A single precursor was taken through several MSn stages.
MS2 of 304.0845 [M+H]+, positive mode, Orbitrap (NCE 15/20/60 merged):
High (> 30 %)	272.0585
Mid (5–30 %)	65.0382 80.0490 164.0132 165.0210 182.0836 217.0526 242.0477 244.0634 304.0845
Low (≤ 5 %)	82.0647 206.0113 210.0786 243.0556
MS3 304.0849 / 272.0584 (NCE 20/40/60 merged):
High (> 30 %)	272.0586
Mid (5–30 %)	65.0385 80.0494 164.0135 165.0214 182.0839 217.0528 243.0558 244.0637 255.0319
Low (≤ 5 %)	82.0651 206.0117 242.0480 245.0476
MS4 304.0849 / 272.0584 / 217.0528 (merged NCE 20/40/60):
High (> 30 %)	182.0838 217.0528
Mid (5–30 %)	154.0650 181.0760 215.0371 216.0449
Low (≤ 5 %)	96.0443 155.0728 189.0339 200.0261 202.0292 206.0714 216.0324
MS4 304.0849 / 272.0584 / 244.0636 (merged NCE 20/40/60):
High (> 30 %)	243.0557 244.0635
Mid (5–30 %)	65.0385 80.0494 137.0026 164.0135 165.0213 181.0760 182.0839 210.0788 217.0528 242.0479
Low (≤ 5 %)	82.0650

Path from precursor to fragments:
C15H15ClN3O2+, minus CH4O gives C14H11ClN3O+, minus C2HNO gives C12H10ClN2+
C15H15ClN3O2+, minus CH4O gives C14H11ClN3O+, minus CO gives C13H11ClN3+
Question: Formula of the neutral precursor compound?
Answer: C15H14ClN3O2
Question: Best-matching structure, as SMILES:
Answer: n1cnc2ccc(Cl)cc2c1NCC(OC)c1ccco1
